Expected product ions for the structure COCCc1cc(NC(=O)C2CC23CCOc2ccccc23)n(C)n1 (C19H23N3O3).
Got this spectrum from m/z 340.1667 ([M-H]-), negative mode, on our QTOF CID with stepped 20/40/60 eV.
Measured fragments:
340.1667, 999 | 159.0816, 634 | 154.0984, 612 | 139.0751, 294 | 185.0612, 118 | 157.0660, 98 | 141.0706, 66 | 130.0420, 49 | 152.0830, 38 | 94.0414, 30 | 143.0496, 26
